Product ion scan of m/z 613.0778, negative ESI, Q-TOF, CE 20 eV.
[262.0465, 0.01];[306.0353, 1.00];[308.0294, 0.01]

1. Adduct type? [2M-H]-
2. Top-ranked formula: C12H12ClF2NO4
3. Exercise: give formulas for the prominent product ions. 306.0353 C12H11ClF2NO4-
